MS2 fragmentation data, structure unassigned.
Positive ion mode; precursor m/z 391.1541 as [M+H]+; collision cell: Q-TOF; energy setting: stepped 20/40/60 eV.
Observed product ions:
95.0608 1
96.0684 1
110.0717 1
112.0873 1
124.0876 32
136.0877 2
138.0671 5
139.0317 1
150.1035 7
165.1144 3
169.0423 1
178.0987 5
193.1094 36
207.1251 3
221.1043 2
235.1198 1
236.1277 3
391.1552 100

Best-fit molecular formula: C19H23ClN4O3. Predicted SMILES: Cc1cc(N2CCC(NC(=O)COc3cc(C)c(Cl)c(C)c3)C2=O)n(C)n1. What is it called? 2-(4-chloro-3,5-dimethylphenoxy)-N-[1-(1,3-dimethyl-1H-pyrazol-5-yl)-2-oxopyrrolidin-3-yl]acetamide.
